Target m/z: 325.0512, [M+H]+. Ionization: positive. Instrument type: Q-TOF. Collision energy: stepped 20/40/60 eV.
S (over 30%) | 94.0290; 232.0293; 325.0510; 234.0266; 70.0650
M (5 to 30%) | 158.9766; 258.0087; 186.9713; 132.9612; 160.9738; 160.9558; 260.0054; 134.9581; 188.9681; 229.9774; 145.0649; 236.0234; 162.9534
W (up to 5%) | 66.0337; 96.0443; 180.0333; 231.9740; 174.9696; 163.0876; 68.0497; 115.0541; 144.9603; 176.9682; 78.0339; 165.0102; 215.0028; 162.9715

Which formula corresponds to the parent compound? C15H14Cl2N2O2. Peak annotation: 258.0087 C11H10Cl2NO2+; 232.0293 C10H12Cl2NO+; 158.9766 C7H5Cl2+; 94.0290 C5H4NO+; 70.0650 C4H8N+. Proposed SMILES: O(c1ccc(Cl)c(Cl)c1)C1CCN(C(=O)c2ccc[nH]2)C1.
